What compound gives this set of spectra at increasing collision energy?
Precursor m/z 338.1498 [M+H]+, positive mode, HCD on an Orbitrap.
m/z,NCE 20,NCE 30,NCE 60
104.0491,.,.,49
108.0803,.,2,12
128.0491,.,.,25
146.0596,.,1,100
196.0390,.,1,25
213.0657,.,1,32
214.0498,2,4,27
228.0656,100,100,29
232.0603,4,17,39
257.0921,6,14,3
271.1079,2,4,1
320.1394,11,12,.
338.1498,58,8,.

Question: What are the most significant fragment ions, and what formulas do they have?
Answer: 320.1394 C19H18N3O2+, 257.0921 C14H13N2O3+, 228.0656 C13H10NO3+, 214.0498 C12H8NO3+, 213.0657 C12H9N2O2+, 196.0390 C12H6NO2+
Question: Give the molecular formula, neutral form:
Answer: C19H19N3O3
Question: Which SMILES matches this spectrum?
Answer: C(=O)(NCCn1cccc1)c1cn(-c2ccccc2)c(=O)cc1OC
